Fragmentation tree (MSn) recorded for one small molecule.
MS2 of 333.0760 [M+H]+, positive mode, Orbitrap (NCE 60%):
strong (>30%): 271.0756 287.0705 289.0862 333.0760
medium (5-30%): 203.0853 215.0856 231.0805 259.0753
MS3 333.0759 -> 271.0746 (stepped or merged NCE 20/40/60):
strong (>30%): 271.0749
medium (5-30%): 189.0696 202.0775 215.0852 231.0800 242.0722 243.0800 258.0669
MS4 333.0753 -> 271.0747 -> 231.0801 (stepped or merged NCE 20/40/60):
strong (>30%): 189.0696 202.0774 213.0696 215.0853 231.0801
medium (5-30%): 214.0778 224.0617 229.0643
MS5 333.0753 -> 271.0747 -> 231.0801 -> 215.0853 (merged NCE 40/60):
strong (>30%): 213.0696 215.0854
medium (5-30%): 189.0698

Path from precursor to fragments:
C20H13O5+ -(CH2O3)-> C19H11O2+ -(C2O)-> C17H11O+ -(O)-> C17H11+
Based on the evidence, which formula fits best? C20H12O5. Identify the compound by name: fluorescein. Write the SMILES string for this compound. O=C1OC2(c3ccc(O)cc3Oc3cc(O)ccc32)c2ccccc21.
